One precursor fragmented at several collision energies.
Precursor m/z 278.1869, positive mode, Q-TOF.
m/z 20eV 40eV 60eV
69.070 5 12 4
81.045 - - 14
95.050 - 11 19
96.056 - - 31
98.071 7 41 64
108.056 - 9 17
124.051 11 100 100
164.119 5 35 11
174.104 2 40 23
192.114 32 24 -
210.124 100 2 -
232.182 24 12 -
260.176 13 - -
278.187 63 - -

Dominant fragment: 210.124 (C10H16N3O2+) at low energy, 124.051 (C5H6N3O+) at high energy.
adduct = [M+H]+
fragments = 260.176 C15H22N3O+; 232.182 C14H22N3+; 210.124 C10H16N3O2+; 192.114 C10H14N3O+; 174.104 C10H12N3+; 164.119 C9H14N3+; 124.051 C5H6N3O+; 108.056 C5H6N3+
formula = C15H23N3O2
name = N-[1-(1-cyclopropylethyl)-5-methyl-1H-pyrazol-3-yl]-1-hydroxycyclopentane-1-carboxamide
smiles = n1c(NC(=O)C2(O)CCCC2)cc(C)n1C(C)C1CC1
